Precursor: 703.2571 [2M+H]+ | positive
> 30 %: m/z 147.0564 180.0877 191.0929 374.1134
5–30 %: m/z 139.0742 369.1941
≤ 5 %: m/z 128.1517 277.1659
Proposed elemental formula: C16H21N3O4S
Elucidated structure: CS(=O)(=O)CC1CCN(C(=O)Cn2c(=O)[nH]c3ccccc32)CC1
Instrument: Bruker timsTOF Pro 2
Which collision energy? 60 eV
Collision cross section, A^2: 241.7
